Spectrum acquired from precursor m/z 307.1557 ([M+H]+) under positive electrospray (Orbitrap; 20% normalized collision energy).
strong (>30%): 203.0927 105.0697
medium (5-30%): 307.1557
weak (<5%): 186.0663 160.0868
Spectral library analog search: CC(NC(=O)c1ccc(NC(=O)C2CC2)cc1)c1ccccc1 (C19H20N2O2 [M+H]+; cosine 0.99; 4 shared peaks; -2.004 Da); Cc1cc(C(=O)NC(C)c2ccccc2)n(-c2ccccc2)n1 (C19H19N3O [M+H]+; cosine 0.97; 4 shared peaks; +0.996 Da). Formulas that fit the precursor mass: C18H18N4O (+1.2 ppm), C8H16F2N10O (+2.5 ppm), C17H23ClN2O (-4.8 ppm); 14 CHNOPSFCl formulas within 5 ppm. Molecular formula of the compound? C18H18N4O. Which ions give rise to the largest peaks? 203.0927 C10H11N4O+, 186.0663 C10H8N3O+, 105.0697 C8H9+. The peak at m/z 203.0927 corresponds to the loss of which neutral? C8H8. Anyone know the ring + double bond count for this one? 12. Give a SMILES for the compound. Cc1c(C(=O)NC(C)c2ccccc2)cnn1-c1ccccn1.
